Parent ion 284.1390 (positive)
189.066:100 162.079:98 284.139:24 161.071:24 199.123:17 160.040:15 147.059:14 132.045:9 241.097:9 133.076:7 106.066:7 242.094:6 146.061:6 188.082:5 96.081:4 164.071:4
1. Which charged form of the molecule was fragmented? [M+H]+
2. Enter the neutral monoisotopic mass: 283.1321
3. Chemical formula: C16H17N3O2
4. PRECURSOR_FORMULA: C16H18N3O2+
5. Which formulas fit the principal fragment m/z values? 199.123 C13H15N2+, 189.066 C10H9N2O2+, 162.079 C9H10N2O+, 161.071 C9H9N2O+, 160.040 C9H6NO2+
6. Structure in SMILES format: CN1Cc2c(NC(=O)C3(C#N)CCCC3)cccc2C1=O
7. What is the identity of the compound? 1-cyano-N-(2-methyl-1-oxo-2,3-dihydro-1H-isoindol-4-yl)cyclopentane-1-carboxamide
8. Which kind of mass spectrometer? Bruker timsTOF Pro 2
9. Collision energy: 40 eV
10. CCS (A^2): 172.6
